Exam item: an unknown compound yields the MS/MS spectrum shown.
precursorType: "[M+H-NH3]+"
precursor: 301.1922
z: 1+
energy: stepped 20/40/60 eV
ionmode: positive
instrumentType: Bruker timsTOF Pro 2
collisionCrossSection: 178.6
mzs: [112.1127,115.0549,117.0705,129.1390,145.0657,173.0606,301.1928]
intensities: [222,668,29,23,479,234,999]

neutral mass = 317.2103
precursor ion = C18H25N2O2+
formula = C18H27N3O2
groups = amide; methoxy; primary amine; secondary amine; benzene ring; piperidine
smiles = COc1cccc2c1CCC2(N)C(=O)NCCC1CCNCC1
